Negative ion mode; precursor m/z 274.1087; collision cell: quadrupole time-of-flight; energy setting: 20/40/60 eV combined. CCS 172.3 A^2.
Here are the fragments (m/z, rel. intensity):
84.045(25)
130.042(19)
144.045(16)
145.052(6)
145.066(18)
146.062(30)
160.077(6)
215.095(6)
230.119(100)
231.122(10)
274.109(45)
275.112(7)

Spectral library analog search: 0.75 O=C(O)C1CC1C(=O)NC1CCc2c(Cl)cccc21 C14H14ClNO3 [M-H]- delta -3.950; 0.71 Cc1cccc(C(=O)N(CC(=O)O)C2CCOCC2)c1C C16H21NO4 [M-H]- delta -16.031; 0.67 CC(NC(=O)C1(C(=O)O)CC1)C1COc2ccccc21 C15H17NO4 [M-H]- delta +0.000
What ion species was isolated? [M-H]-
Give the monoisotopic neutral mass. 275.1158
Which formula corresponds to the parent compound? C15H17NO4
How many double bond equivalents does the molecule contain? 8
What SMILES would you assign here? COc1cccc2c1CCC2NC(=O)C1(C(=O)O)CC1
